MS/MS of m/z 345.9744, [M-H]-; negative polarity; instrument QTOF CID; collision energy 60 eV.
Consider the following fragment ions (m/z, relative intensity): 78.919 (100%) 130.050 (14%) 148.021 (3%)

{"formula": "C12H14BrNO4S", "smiles": "CC(C(=O)N1CCOC(C(=O)O)C1)c1ccc(Br)s1"}
